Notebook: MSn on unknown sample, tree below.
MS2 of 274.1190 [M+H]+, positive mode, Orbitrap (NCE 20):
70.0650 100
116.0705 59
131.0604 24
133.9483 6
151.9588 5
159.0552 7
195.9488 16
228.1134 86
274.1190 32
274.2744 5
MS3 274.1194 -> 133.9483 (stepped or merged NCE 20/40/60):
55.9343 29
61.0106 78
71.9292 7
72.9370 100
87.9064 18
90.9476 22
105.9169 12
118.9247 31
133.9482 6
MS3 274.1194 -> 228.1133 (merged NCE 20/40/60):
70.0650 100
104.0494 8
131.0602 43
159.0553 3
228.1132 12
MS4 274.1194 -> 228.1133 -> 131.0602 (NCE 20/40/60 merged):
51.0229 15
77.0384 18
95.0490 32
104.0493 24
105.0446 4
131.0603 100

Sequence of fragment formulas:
C14H16N3O3+ -(CH2O2)-> C13H14N3O+ -(C5H7NO)-> C8H7N2+
formula	C14H15N3O3
smiles	O=C(O)C1CCCN1C(=O)Cc1[nH]nc2ccccc12
